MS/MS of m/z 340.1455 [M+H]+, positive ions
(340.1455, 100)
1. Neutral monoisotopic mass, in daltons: 339.1383
2. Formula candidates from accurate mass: C19H18FN3O2 (-0.2 ppm), C13H26ClN3O3S (-0.3 ppm), C12H23F5NO2P (-1.3 ppm), C22H17N3O (+3.1 ppm), C12H15F2N9O (+4.3 ppm); 27 CHNOPSFCl formulas within 5 ppm
3. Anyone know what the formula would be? C19H18FN3O2
4. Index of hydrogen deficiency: 12
5. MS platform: Orbitrap ID-X
6. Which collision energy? NCE 20%
